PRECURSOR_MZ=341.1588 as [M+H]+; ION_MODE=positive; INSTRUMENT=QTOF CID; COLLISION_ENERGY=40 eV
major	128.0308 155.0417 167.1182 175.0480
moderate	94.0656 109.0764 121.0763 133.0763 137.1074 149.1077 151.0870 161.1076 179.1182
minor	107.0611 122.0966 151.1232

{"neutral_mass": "340.1511", "precursor_ion": "C16H20F3N4O+", "fragments": "179.1182 C10H15N2O+; 175.0480 C7H6F3N2+; 167.1182 C9H15N2O+; 155.0417 C7H5F2N2+; 149.1077 C9H13N2+; 137.1074 C8H13N2+; 128.0308 C6H4F2N+; 121.0763 C7H9N2+", "formula": "C16H19F3N4O", "rdbe": "8", "groups": "aniline nitrogen; pyridine; pyrazole; trifluoromethyl", "smiles": "CCn1cc(C2OCCC2CNc2ncccc2C(F)(F)F)cn1", "name": "rac-N-{[(2R,3S)-2-(1-ethyl-1H-pyrazol-4-yl)oxolan-3-yl]methyl}-3-(trifluoromethyl)pyridin-2-amine"}
